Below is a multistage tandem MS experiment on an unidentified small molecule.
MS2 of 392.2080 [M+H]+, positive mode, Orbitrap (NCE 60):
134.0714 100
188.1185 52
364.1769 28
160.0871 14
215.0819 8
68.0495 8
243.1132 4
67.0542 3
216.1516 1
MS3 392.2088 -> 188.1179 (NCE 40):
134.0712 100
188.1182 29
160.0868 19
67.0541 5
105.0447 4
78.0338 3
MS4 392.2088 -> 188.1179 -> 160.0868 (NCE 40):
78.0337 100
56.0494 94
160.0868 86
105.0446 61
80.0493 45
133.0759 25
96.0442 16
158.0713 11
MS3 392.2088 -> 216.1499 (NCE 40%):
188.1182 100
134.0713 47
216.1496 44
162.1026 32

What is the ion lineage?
C22H26N5O2+ -(C11H12N2O2)-> C11H14N3+ -(C2H4)-> C9H10N3+
C22H26N5O2+ -(C9H8N2O2)-> C13H18N3+
Which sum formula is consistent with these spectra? C22H25N5O2
Structure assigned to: 1-[1-(6-cyclobutylpyrimidin-4-yl)piperidin-4-yl]-3-phenylimidazolidine-2,4-dione
Annotated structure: O=C1CN(C2CCN(c3cc(C4CCC4)ncn3)CC2)C(=O)N1c1ccccc1
